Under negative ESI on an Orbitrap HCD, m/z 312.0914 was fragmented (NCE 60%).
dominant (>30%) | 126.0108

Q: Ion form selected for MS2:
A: [M-H]-
Q: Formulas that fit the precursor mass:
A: C13H17FN3O3P (-1.5 ppm), C17H16ClN3O (+1.6 ppm), C16H16N3O2P (+2.1 ppm), C9H14F3N5O4 (-3.6 ppm), C16H21Cl2NO (-4.3 ppm); 23 CHNOPSFCl formulas within 5 ppm
Q: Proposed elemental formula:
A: C17H16ClN3O
Q: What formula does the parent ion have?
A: C17H15ClN3O-
Q: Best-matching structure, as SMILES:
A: N#CCCN(Cc1ccccc1)C(=O)Nc1ccc(Cl)cc1
Q: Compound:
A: 1-benzyl-3-(4-chlorophenyl)-1-(2-cyanoethyl)urea
